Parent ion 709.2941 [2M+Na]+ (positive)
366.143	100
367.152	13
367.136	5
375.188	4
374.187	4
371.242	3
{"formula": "C18H21N3O4", "instrument": "Bruker timsTOF Pro 2", "collision_energy": "40 eV", "ccs": "266.4"}
